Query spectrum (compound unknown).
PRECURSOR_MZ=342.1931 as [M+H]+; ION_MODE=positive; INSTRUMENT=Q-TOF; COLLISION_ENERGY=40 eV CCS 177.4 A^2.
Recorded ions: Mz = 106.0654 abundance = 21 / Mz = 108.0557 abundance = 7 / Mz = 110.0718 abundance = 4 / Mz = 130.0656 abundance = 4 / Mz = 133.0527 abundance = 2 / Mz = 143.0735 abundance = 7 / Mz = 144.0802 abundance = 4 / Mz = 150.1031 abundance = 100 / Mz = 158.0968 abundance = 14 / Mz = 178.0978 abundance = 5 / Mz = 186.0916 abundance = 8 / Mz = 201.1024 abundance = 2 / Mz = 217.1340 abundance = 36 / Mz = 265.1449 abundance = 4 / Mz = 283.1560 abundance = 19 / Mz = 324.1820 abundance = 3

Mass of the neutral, [M+H]+ basis: 342.1931 - 1.0073 = 341.1858 Da
Elemental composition C18H23N5O2 (+1.9 ppm, RDBE 10), picked from 33 formulas within 10 ppm.
How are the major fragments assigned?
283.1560 C16H19N4O+, loss of C2H5NO
217.1340 C13H17N2O+, loss of C5H7N3O
186.0916 C12H12NO+, loss of C6H12N4O
178.0978 C9H12N3O+, loss of C9H12N2O
158.0968 C11H12N+, loss of C7H12N4O2
150.1031 C8H12N3+, loss of C10H12N2O2
143.0735 C10H9N+, loss of C8H15N4O2
108.0557 C5H6N3+, loss of C13H18N2O2
106.0654 C7H8N+, loss of C11H16N4O2
Portions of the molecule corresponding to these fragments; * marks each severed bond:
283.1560 *Cc1ccc(NC2CCCN(c3cnn(C)c3)C2=O)cc1
217.1340 *CCCC(*)Nc1ccc(CC(=O)NC)cc1
178.0978 *C1CCCN(c2cnn(C)c2)C1=O
108.0557 *CN(*)c1cnn(C)c1
Formula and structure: C18H23N5O2; CNC(=O)Cc1ccc(NC2CCCN(c3cnn(C)c3)C2=O)cc1
